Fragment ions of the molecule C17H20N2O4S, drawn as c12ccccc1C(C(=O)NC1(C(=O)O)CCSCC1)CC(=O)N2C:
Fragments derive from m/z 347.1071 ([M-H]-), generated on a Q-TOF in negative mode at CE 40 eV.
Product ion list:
peak_list = {78.9733: 2, 79.9805: 24, 103.0551: 3, 116.0540: 9, 130.0663: 8, 132.0819: 5, 138.1031: 3, 140.0294: 5, 158.0609: 23, 160.0440: 100, 160.0765: 18, 186.0558: 3, 220.0910: 2, 301.0795: 10, 303.1167: 3}
CCS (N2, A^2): 183.2
